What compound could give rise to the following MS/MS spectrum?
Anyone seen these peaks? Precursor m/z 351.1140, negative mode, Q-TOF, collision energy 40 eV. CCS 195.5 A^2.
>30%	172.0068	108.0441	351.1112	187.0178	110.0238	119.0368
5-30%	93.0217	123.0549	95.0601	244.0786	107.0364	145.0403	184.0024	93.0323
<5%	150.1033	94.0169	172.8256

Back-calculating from [M-H]-, 351.1140 + 1.0073 yields a neutral mass of 352.1213 Da.
Taking C15H20N4O4S from the 88 candidates at 10 ppm (+2.1 ppm error, RDBE 8).
Assign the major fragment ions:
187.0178 C6H7N2O3S-, loss of C9H12N2O
172.0068 C6H6NO3S-, loss of C9H13N3O
123.0549 C6H7N2O-, loss of C9H12N2O3S
108.0441 C6H6NO-, loss of C9H13N3O3S
95.0601 C5H7N2-, loss of C10H12N2O4S
Fragment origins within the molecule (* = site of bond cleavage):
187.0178 *NS(=O)(=O)c1cncc(OC)c1
172.0068 *S(=O)(=O)c1cncc(OC)c1
123.0549 *OC(*)c1cnn(C)c1C
108.0441 *c1cncc(OC)c1
Confirmed: COc1cncc(S(=O)(=O)NC2CCOC2c2cnn(C)c2C)c1 (C15H20N4O4S).
